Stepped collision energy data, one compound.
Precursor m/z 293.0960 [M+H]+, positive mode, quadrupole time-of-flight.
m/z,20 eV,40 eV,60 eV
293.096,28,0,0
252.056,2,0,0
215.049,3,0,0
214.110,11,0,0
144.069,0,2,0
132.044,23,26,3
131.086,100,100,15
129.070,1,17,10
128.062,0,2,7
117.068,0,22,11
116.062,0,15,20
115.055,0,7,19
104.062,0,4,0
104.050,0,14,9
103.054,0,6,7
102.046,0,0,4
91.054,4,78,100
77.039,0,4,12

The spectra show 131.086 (C10H11+) as the strongest signal at low energy, with 91.054 (C7H7+) taking its place at high energy.
Formula	C14H16N2O3S
Smiles	CS(=O)(=O)Cc1noc(C(c2ccccc2)C2CC2)n1
